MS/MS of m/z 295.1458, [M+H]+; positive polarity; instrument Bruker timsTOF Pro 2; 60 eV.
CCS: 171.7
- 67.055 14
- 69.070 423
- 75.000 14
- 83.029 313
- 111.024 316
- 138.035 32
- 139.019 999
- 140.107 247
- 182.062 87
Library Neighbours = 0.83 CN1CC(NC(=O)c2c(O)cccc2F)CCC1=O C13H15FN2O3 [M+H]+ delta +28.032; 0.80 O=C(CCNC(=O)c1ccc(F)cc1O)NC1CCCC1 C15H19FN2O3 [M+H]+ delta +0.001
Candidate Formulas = C15H19FN2O3 (+1.9 ppm), C12H20F2N2O4 (-2.0 ppm), C13H21F3N2S (+2.6 ppm), C18H18N2O2 (+5.8 ppm), C10H22N4O4S (+8.0 ppm); 25 CHNOPSFCl formulas within 10 ppm
Formula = C15H19FN2O3
Fragments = 140.107 C8H14NO+, 139.019 C7H4FO2+, 111.024 C6H4FO+, 83.029 C5H4F+, 69.070 C5H9+
Name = N-[2-(cyclopentylformamido)ethyl]-5-fluoro-2-hydroxybenzamide
Smiles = C1CCC(C(=O)NCCNC(=O)c2cc(F)ccc2O)C1
